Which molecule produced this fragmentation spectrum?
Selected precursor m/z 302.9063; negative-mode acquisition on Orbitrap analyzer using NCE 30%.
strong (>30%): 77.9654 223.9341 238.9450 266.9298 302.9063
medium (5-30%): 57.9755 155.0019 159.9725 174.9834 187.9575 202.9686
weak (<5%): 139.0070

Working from [M-H]-: M = 302.9063 + 1.0073 = 303.9136 Da.
Even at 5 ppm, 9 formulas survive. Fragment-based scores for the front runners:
C8H2ClF4O2PS -0.7 ppm, 24%
C6H6Cl2N2O4S2 -3.4 ppm, 100%
C6H3Cl2FN2O5S +4.0 ppm, 56%
In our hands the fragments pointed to C6H6Cl2N2O4S2: -3.4 ppm, RDBE 4.
Product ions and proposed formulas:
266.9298 C6H4ClN2O4S2-, loss of hydrogen chloride (ClH)
223.9341 C6H4Cl2NO2S-, loss of HNO2S
187.9575 C6H3ClNO2S-, loss of ClH2NO2S
77.9654 NO2S-, loss of C6H5Cl2NO2S
Hit: dichlorphenamide, C6H6Cl2N2O4S2, NS(=O)(=O)c1cc(Cl)c(Cl)c(S(N)(=O)=O)c1
